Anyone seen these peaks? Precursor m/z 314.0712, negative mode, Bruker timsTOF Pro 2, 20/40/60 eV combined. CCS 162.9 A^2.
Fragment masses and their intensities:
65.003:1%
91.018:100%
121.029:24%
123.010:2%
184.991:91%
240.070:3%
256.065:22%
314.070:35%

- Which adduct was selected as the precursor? [M-H]-
- Write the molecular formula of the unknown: C13H17NO6S
- Resolved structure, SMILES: CCC(C)N(CC(=O)O)S(=O)(=O)c1cccc2c1OCO2
